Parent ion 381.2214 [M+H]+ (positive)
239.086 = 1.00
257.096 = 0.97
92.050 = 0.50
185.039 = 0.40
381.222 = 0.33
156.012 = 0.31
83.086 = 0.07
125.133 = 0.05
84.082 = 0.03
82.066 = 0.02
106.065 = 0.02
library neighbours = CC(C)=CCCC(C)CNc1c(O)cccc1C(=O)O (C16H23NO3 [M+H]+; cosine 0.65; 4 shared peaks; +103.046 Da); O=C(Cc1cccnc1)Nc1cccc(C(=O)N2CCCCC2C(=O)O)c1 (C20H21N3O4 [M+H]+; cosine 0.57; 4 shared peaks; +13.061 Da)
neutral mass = 380.2134
formula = C20H32N2O3S
groups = alcohol; aniline nitrogen; sulfonamide; benzene ring; piperidine
smiles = C1C(Nc2cccc(S(=O)(=O)N3CCC(O)CC3)c2)CCCC1C(C)C
instrument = Bruker timsTOF Pro 2
collision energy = stepped 20/40/60 eV
ccs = 200.5
